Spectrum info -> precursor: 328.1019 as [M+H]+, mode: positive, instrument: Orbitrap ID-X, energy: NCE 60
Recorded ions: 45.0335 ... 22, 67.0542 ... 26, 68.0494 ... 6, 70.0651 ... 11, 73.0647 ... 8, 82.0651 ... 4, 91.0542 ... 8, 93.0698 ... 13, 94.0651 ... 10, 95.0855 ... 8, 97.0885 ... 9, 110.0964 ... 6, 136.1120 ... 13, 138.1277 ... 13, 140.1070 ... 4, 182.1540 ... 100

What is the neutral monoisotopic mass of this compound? 327.0946
From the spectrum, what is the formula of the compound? C14H22BrN3O
Fragment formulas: 182.1540 C11H20NO+; 138.1277 C9H16N+; 93.0698 C7H9+; 67.0542 C5H7+; 45.0335 C2H5O+
What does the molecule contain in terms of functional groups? tertiary amine; piperidine; pyrrolidine; pyrazole; aryl bromide
Compound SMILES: C(COCC)N1C2CCC1CC(n1cc(Br)cn1)C2
